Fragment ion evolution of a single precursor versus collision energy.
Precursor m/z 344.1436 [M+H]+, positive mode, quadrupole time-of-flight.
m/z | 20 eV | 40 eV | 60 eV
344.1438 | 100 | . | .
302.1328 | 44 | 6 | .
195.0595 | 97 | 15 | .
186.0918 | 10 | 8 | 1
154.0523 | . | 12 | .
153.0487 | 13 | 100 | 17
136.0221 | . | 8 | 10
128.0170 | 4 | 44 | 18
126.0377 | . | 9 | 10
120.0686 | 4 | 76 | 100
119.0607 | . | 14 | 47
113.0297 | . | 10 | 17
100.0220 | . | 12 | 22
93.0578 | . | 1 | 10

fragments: 302.1328 C16H20N3OS+, 195.0595 C9H11N2OS+, 153.0487 C7H9N2S+, 100.0220 C4H6NS+, 93.0578 C6H7N+
formula: C18H21N3O2S
smiles: CC(=O)N(c1nc(CN2c3ccccc3OCC2C)cs1)C1CC1
